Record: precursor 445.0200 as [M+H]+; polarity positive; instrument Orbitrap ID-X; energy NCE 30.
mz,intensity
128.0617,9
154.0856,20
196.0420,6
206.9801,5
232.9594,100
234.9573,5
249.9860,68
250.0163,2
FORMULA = C20H17BrN2O3S
PRECURSOR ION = C20H18BrN2O3S+
FRAGMENTS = 249.9860 C11H9BrNO+; 232.9594 C11H6BrO+; 206.9801 C10H8Br+; 196.0420 C9H10NO2S+; 154.0856 C8H12NO2+; 128.0617 C10H8+
SMILES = COc1ccc(NC(=S)NC(=O)c2cccc3c(Br)cccc23)c(OC)c1
